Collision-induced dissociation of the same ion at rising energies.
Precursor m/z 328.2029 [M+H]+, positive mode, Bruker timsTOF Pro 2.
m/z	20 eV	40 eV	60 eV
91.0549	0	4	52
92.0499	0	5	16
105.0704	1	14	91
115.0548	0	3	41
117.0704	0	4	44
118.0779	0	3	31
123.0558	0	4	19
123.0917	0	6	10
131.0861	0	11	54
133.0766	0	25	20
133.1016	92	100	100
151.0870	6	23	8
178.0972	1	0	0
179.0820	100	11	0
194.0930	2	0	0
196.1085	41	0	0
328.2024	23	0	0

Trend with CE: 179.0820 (C9H11N2O2+) dominant early, 133.1016 (C10H13+) dominant late.
1. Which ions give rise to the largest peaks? 196.1085 C9H14N3O2+, 179.0820 C9H11N2O2+, 151.0870 C8H11N2O+, 133.1016 C10H13+, 133.0766 C8H9N2+, 131.0861 C10H11+, 123.0917 C7H11N2+, 123.0558 C6H7N2O+
2. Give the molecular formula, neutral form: C19H25N3O2
3. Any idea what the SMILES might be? c1cc(C)c(C)c(C(C)NC(=O)c2cn(C)nc2C2CCOC2)c1
4. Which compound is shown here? N-[1-(2,3-dimethylphenyl)ethyl]-1-methyl-3-(oxolan-3-yl)-1H-pyrazole-4-carboxamide
